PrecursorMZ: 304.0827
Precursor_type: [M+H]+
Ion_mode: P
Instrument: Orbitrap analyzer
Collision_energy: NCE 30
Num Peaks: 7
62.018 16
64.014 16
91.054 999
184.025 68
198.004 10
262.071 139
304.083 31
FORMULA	C16H17NOS2
SMILES	CSc1cc(C)n(Cc2ccccc2)c(=S)c1C(C)=O
